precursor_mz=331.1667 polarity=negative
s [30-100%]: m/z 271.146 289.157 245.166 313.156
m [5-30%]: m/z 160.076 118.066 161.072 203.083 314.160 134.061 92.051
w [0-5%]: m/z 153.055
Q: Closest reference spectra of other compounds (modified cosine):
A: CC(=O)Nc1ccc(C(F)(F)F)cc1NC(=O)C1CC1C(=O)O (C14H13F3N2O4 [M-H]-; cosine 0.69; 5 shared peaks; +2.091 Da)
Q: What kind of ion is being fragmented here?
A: [M-H]-
Q: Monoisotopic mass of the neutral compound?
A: 332.1736
Q: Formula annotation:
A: C18H24N2O4
Q: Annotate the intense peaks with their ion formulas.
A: 313.156 C18H21N2O3-, 289.157 C16H21N2O3-, 271.146 C16H19N2O2-, 245.166 C15H21N2O-, 203.083 C11H11N2O2-, 161.072 C9H9N2O-, 160.076 C10H10NO-, 118.066 C8H8N-
Q: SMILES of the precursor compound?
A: CC(=O)Nc1cccc(C(C)NC(=O)C2CCC(C(=O)O)CC2)c1
Q: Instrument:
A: Bruker timsTOF Pro 2
Q: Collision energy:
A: 40 eV
Q: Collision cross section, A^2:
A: 178.7
